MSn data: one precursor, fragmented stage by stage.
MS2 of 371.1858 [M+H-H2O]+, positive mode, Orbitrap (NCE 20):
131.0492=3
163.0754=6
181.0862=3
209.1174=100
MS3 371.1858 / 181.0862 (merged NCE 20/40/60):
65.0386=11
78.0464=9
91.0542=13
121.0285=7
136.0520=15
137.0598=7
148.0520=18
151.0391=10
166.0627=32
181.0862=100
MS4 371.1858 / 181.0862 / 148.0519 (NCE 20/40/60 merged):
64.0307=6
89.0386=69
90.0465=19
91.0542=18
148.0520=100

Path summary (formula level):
C22H27O5+, minus C12H14O2 gives C10H13O3+, minus CH5O gives C9H8O2+
FORMULA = C22H28O6
SMILES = O(c1ccc(C=CCO)cc1OC)C(C)Cc1cc(OC)c(OC)c(OC)c1
